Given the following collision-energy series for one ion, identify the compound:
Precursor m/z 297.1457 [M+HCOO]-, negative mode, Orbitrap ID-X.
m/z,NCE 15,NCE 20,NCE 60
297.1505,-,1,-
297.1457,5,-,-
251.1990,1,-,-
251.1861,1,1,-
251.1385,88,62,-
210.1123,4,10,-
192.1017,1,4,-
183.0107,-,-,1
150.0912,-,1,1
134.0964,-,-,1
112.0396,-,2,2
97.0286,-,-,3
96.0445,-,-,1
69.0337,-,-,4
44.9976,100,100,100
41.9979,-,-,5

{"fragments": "251.1385 C13H19N2O3-", "formula": "C13H20N2O3", "smiles": "Cc1noc(C)c1CC(=O)NC1(CO)CCCC1"}
